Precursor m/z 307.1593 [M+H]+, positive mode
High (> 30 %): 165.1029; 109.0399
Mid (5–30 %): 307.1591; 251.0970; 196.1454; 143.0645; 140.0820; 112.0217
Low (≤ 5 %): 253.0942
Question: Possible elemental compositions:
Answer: C15H22N4OS (+1.9 ppm), C13H27N2O2PS (-3.5 ppm), C20H19FN2 (-3.9 ppm), C10H22F4N4S (+6.2 ppm), C19H24ClF (-9.9 ppm); 26 CHNOPSFCl formulas within 10 ppm
Question: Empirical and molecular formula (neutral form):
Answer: C15H22N4OS
Question: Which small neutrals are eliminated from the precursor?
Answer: C4H8 (butene) to 251.0970
Question: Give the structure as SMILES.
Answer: n1cc(C(=O)N(C)CCc2nccs2)c(C)n1C(C)(C)C
Question: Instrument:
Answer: Bruker timsTOF Pro 2
Question: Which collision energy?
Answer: 20 eV
Question: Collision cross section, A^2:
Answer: 175.2
